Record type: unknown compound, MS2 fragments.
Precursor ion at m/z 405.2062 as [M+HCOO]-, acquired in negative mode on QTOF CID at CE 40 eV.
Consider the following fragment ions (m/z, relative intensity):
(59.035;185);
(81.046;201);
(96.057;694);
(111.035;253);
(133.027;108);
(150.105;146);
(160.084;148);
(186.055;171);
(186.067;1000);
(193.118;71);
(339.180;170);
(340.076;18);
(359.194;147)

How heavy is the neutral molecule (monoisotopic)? 360.2074. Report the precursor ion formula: C19H26FN6O3-. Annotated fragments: 186.067 C10H8N3O-; 111.035 C5H4FN2-; 96.057 C4H6N3-; 81.046 C4H5N2-. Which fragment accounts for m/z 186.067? C10H8N3O-. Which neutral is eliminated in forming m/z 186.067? C9H18FN3O2. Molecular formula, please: C18H25FN6O. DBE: 9. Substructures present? urea; pyridine; pyrrolidine; imidazole; aryl fluoride. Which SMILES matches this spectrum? CC(C)Cn1ccnc1CNC(=O)NC1CCN(c2ncccc2F)C1.
